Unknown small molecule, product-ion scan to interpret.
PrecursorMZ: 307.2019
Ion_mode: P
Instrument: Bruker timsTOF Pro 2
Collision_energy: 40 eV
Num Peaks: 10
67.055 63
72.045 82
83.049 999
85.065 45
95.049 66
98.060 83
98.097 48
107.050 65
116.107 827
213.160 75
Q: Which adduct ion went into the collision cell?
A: [M+H]+
Q: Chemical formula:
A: C17H26N2O3
Q: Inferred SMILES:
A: CC(NC(=O)N(C)CC1CCOC1)C(C)Oc1ccccc1
